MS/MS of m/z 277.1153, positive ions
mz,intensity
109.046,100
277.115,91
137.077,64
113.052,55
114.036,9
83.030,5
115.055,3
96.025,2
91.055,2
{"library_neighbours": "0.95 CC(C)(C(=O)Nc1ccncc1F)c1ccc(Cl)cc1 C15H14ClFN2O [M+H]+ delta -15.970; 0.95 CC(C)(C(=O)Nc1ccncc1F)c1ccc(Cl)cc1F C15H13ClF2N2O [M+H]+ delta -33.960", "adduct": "[M+H]+", "formula": "C15H14F2N2O", "smiles": "CC(C)(C(=O)Nc1ccncc1F)c1ccccc1F", "instrument": "Bruker timsTOF Pro 2", "collision_energy": "stepped 20/40/60 eV", "ccs": "162.0"}
